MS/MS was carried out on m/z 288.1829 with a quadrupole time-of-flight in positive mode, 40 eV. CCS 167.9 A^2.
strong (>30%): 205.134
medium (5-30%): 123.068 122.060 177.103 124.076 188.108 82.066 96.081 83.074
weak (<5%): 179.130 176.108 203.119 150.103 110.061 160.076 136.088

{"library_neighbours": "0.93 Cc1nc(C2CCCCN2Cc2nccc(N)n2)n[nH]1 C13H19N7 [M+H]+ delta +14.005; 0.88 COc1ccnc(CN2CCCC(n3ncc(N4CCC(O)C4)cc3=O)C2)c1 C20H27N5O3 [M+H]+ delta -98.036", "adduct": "[M+H]+", "candidate_formulas": "C7H23ClFN9 (+2.5 ppm), C14H26ClN3O (-2.8 ppm), C15H21N5O (+3.5 ppm); 10 CHNOPSFCl formulas within 10 ppm", "formula": "C15H21N5O", "fragments": "205.134 C12H17N2O+, 177.103 C10H13N2O+, 124.076 C7H10NO+, 123.068 C5H7N4+, 122.060 C7H8NO+", "smiles": "COc1ccnc(CN2CCCCC2c2n[nH]c(C)n2)c1"}
